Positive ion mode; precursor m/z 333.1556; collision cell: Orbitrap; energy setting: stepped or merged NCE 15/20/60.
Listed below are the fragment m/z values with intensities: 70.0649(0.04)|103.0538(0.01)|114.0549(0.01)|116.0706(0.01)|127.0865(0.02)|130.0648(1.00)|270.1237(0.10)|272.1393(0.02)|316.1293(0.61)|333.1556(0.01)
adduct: [M+H]+
formula: C16H20N4O4
class: Amino acids, peptides, and analogues
smiles: NC(=O)NCCCC(NC(=O)Cn1ccc2ccccc21)C(=O)O
name: EiM08-11096
